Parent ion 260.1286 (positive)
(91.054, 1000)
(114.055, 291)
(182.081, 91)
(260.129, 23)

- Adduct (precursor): [M+H]+
- Uncharged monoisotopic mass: 259.1208
- Formula: C15H17NO3
- Assigned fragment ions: 182.081 C9H12NO3+; 114.055 C5H8NO2+; 91.054 C7H7+
- What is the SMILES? O=C1N(Cc2ccccc2)CC2(OCCO2)C12CC2
- Which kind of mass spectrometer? Orbitrap ID-X
- CE: NCE 45%
